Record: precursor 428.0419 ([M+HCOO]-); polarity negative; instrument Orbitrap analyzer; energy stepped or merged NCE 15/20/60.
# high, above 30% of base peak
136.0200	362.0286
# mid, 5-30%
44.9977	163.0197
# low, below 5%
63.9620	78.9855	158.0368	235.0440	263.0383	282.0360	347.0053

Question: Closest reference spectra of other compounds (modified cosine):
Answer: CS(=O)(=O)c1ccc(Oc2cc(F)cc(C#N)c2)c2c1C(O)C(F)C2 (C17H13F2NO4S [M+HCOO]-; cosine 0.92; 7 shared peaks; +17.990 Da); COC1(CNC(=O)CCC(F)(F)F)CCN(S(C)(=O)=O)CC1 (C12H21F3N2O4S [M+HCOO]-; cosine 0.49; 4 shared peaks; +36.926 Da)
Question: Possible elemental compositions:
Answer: C15H14F5NOS2 (0.0 ppm), C17H12F3NO4S (-0.6 ppm), C18H13F4NS2 (+3.0 ppm); 87 CHNOPSFCl formulas within 5 ppm
Question: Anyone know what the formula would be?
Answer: C17H12F3NO4S
Question: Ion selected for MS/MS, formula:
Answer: C18H13F3NO6S-
Question: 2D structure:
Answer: CS(=O)(=O)c1ccc(Oc2cc(F)cc(C#N)c2)c2c1C(O)C(F)(F)C2
